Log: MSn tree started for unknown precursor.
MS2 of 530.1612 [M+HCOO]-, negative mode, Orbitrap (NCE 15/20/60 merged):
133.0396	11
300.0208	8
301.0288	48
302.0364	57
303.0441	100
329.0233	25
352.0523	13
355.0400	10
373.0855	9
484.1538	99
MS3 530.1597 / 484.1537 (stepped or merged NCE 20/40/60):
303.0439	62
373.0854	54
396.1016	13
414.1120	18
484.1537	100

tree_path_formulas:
C25H26ClFN5O5-, minus CH2O2 gives C24H24ClFN5O3-
Formula: C24H25ClFN5O3
Class: Diazanaphthalenes / Benzodiazines
Smiles: Clc1cc(Nc2ncnc3cc(OC4CCOC4)c(NC(=O)C=CCN(C)C)cc23)ccc1F
Name: Afatinib
